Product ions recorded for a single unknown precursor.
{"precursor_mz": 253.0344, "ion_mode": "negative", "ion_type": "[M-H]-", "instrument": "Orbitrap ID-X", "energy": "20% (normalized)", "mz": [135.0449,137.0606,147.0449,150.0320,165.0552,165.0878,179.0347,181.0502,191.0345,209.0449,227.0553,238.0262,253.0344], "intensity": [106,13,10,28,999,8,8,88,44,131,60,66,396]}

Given [M-H]-, one obtains M = 253.0344 + 1.0073 = 254.0417 Da.
5 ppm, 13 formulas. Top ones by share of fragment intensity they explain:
C6H11ClN4O5 -0.5 ppm, 18%
C12H11FO3S +1.5 ppm, 74%
C10H13F3S2 +2.4 ppm, 66%
C9H12F2O4S -3.0 ppm, 90%
C11H10O7 -3.8 ppm, 91%
The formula C11H10O7 best accounts for the observed fragments, at -3.8 ppm and RDBE 7.
Product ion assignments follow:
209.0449 C10H9O5-, loss of carbon dioxide (CO2)
191.0345 C10H7O4-, loss of CH2O3
181.0502 C9H9O4-, loss of C2O3
165.0552 C9H9O3-, loss of C2O4
135.0449 C8H7O2-, loss of C3H2O5
Here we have (+/-)-strobide B, C11H10O7, whose SMILES is COc1c(C)c(O)c(C(=O)O)c2c1C(=O)OC2O.
Stereochemistry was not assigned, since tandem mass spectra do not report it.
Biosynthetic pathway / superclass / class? Polyketides > Cyclic polyketides > Phthalide derivatives
Reported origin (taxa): Coccomyces strobi
